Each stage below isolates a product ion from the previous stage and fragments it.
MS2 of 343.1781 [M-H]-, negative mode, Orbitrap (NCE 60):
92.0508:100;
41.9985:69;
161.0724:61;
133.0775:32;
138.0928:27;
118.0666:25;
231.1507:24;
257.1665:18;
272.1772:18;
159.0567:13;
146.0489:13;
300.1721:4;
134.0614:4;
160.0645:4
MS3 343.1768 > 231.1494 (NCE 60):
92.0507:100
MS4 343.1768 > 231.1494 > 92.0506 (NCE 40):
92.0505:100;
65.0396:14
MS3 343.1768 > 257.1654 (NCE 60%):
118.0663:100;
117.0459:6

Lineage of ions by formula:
C18H23N4O3- -(C4H4N2O2)-> C14H19N2O- -(C8H13NO)-> C6H6N-
C18H23N4O3- -(C2H2N2O2)-> C16H21N2O-
FORMULA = C18H24N4O3
SMILES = CC1(c2cccc(NC(=O)CCC3CCNCC3)c2)NC(=O)NC1=O
